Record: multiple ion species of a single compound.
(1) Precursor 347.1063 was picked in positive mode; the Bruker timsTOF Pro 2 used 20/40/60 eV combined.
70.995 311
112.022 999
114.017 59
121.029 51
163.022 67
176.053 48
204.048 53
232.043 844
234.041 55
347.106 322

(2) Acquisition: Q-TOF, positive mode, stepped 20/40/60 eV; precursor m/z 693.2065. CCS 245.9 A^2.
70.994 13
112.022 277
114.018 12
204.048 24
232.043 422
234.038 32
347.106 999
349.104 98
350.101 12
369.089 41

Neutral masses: 346.0990 from 347.1063 as [M+H]+, 346.0996 from 693.2065 as [2M+H]+.
{"formula": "C17H18N2O4S", "fragments": "from the [2M+H]+ precursor, 347.106 C17H19N2O4S+, 232.043 C12H10NO2S+, 112.022 C5H6NS+", "smiles": "Cc1nc(COc2cccc(C(=O)N3CCC(C(=O)O)C3)c2)cs1"}
